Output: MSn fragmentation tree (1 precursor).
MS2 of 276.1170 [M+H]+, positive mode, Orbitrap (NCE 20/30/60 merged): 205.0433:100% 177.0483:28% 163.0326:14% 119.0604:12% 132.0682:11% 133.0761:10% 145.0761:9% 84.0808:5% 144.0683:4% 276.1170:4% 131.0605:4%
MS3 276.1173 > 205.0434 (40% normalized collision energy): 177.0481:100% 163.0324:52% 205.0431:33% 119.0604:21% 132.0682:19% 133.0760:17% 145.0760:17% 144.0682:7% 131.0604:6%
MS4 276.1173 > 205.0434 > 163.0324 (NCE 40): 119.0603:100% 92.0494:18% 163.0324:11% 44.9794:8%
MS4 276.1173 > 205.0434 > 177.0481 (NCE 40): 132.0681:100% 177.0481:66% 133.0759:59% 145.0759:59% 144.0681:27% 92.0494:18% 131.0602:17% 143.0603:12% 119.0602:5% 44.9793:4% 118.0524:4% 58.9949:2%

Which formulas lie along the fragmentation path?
C14H18N3OS+ -(C4H9N)-> C10H9N2OS+ -(C2H2O)-> C8H7N2S+
C14H18N3OS+ -(C4H9N)-> C10H9N2OS+ -(CO)-> C9H9N2S+
Formula: C14H17N3OS
Smiles: CC1CN(C(=O)CSc2nc3ccccc3n2C)C1
